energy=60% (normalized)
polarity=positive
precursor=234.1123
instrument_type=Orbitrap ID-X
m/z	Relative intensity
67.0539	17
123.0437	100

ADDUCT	[M+H-H2O]+
CANDIDATE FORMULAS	C11H19F2NOS (+0.2 ppm), C13H17NO4 (-0.7 ppm), C8H18ClN5O2 (+2.7 ppm), C7H18N5O3P (+3.4 ppm), C14H18FNS (+4.7 ppm)
FORMULA	C13H17NO4
FRAGMENTS	123.0437 C7H7O2+; 67.0539 C5H7+
GROUPS	carboxylic acid; amide; piperidine; furan
SMILES	C(=O)(O)C1CCCCN1C(=O)c1oc(C)cc1C
